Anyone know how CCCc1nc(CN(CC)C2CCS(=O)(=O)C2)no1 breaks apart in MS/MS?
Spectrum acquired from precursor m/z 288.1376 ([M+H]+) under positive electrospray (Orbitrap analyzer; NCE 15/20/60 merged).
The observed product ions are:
<peaks>
<p mz="55.0540" rel="24.9" label="C4H7+"/>
<p mz="58.0649" rel="14.7" label="C3H8N+"/>
<p mz="84.0805" rel="2.5" label="C5H10N+"/>
<p mz="148.0425" rel="5.0" label="C5H10NO2S+"/>
<p mz="176.0739" rel="100.0" label="C7H14NO2S+"/>
<p mz="201.0692" rel="3.5"/>
<p mz="288.1377" rel="4.6" label="C12H22N3O3S+"/>
</peaks>
